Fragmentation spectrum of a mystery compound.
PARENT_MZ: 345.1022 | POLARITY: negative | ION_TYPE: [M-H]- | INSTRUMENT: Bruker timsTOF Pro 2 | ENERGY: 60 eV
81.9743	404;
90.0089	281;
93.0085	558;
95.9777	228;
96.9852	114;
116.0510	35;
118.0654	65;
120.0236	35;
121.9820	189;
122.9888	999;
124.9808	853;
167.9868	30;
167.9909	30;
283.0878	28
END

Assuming [M-H]-, subtracting the adduct gives 345.1022 + 1.0073 = 346.1095 Da for the neutral.
Searched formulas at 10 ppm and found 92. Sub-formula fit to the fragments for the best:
C15H20ClFN2O4 -0.3 ppm, 100%
C11H19ClN8OS +1.1 ppm, 99%
C16H18N4O3S -1.4 ppm, 100%
C10H19N8O2PS +1.6 ppm, 99%
Parsimony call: C16H18N4O3S (-1.4 ppm, RDBE 10) beats C15H20ClFN2O4, which covers the fragments equally but needs more heteroatom kinds.
Interpretation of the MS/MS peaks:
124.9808 C4HN2OS-, loss of C12H16N2O2
121.9820 C4N3S-, loss of C12H17NO3
118.0654 C8H8N-, loss of C8H9N3O3S
96.9852 C3HN2S-, loss of C13H16N2O3
81.9743 C3NS-, loss of C13H17N3O3
Fragments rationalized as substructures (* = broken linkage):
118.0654 *C1(c2ccncc2)CC1
96.9852 *Nc1scnc1*
81.9743 *c1ncsc1*
The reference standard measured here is ethyl N-[4-({[1-(pyridin-4-yl)cyclopropyl]methyl}carbamoyl)-1,3-thiazol-5-yl]carbamate, C16H18N4O3S, CCOC(=O)Nc1scnc1C(=O)NCC1(c2ccncc2)CC1.
